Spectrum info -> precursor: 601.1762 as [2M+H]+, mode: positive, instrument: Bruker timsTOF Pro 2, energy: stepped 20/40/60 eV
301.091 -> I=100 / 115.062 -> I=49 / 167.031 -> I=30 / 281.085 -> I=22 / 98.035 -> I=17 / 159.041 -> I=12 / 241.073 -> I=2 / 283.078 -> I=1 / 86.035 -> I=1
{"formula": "C12H11F3N4O2", "fragments": "301.091 C12H12F3N4O2+; 115.062 C3H7N4O+; 98.035 C3H4N3O+", "smiles": "O=C(Cc1ccc(C(F)(F)F)cc1)NCc1n[nH]c(=O)[nH]1"}
